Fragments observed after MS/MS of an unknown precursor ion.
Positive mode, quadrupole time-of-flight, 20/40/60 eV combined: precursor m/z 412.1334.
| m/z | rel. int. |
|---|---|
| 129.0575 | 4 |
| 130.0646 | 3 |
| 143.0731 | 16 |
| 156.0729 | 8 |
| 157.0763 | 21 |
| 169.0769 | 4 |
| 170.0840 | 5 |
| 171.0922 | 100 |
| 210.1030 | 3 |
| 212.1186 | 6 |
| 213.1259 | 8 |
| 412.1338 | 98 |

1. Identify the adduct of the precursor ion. [M+H]+
2. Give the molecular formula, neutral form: C21H21N3O4S
3. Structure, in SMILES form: COC(=O)c1cccc(S(=O)(=O)N2CCN(c3cncc4ccccc34)CC2)c1
